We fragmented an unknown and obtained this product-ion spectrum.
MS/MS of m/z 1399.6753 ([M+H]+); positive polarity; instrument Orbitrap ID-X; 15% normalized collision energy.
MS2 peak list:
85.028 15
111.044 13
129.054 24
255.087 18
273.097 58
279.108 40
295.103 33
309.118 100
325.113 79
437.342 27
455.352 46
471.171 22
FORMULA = C65H106O32
SMILES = CC1OC(OC2C(OC3CCC4(C)C(CCC5(C)C4CC=C4C6CC(C)(C)CCC6(C(=O)OC6OC(COC7OC(CO)C(O)C(O)C7O)C(O)C(O)C6O)CCC45C)C3(C)CO)OCC(O)C2O)C(O)C(OC2OC(CO)C(OC3OC(CO)C(O)C(O)C3O)C(O)C2O)C1O
NAME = Macranthoidin B
